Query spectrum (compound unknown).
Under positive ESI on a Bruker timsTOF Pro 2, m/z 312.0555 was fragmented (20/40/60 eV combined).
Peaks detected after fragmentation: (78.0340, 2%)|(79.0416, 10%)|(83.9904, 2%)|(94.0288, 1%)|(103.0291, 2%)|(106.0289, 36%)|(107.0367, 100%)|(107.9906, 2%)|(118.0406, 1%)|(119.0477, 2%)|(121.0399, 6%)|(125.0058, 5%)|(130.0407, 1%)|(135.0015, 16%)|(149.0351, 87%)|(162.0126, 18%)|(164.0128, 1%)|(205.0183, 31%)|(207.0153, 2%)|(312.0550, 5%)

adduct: [M+H]+
formula: C14H9N5O2S
smiles: Cc1occc1-c1nnc(Sc2ccc3nccnc3n2)o1
